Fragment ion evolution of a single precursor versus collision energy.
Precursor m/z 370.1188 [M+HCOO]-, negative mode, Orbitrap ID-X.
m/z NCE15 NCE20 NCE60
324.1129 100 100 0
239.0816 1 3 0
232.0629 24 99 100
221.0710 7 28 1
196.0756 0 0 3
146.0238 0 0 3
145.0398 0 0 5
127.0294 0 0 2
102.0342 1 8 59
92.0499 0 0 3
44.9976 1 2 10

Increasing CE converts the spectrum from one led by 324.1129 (C21H14N3O-) to one led by 232.0629 (C15H8N2O-).
Question: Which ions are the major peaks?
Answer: 324.1129 C21H14N3O-, 232.0629 C15H8N2O-, 221.0710 C14H9N2O-, 102.0342 C7H4N-
Question: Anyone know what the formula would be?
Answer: C21H15N3O
Question: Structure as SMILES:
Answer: N#Cc1ccc(C=Nc2ccccc2C(=O)Nc2ccccc2)cc1
